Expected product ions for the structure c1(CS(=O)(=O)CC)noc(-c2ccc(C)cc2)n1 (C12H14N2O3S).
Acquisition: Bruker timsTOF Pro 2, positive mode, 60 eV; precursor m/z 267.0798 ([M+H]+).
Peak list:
big peaks [above 30% of base peak] | 91.0546 [C7H7+]
mid-size peaks [5-30%] | 65.0391 119.0496
small peaks [below 5%] | 117.0572 118.0654 142.0655
